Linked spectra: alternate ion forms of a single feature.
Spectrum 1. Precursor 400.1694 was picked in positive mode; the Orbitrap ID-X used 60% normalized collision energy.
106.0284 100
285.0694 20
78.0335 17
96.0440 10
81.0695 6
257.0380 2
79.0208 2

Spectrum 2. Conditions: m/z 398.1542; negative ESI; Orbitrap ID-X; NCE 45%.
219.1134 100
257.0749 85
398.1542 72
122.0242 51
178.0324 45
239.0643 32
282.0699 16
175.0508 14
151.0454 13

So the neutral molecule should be 399.1621 from 400.1694 as [M+H]+; 399.1615 from 398.1542 as [M-H]-.
Formula: C21H25N3O3S
Fragments: from the [M-H]- precursor, 282.0699 C15H12N3OS-, 257.0749 C14H13N2OS-, 239.0643 C14H11N2S-, 178.0324 C9H8NOS-, 151.0454 C8H9NS-
Smiles: s1c2c(c(C(=O)NC3CCC(O)CC3)c1NC(=O)c1cccnc1)CCCC2
